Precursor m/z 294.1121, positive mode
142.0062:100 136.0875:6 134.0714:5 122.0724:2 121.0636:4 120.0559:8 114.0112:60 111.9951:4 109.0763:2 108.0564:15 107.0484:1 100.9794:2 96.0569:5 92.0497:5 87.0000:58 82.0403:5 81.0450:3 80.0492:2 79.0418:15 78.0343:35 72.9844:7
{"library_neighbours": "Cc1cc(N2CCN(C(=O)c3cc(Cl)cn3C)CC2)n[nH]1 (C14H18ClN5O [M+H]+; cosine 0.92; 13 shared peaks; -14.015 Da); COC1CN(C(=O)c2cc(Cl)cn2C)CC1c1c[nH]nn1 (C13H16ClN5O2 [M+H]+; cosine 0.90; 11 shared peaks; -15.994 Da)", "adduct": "[M+H]+", "formula": "C13H16ClN5O", "fragments": "142.0062 C6H5ClNO+, 114.0112 C5H5ClN+, 78.0343 C5H4N+", "rdbe": "8", "smiles": "[nH]1cnc(C2CCCCN2C(=O)c2cc(Cl)cn2C)n1", "instrument": "Bruker timsTOF Pro 2", "collision_energy": "60 eV", "ccs": "165.3"}
